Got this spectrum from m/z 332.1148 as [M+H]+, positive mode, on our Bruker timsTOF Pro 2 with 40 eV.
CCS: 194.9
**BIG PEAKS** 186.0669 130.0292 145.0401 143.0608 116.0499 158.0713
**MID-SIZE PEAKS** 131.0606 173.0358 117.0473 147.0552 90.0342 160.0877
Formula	C18H13N5O2
Rdbe	15
Smiles	O=C(Nc1cccc(-c2cn[nH]c2)c1)c1n[nH]c(=O)c2ccccc12
Name	4-oxo-N-[3-(1H-pyrazol-4-yl)phenyl]-3,4-dihydrophthalazine-1-carboxamide
